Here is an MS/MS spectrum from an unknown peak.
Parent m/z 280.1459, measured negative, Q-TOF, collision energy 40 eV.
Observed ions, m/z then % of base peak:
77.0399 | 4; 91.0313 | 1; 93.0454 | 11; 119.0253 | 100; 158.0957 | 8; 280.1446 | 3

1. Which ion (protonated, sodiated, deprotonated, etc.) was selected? [M-H]-
2. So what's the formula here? C17H19N3O
3. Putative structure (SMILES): O=C(Nc1cccnc1)N1CCC(c2ccccc2)CC1
